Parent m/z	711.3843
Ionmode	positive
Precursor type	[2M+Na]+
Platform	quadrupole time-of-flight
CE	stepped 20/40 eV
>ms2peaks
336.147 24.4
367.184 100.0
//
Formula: C17H24N6O2
Precursor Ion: C34H48N12NaO4+
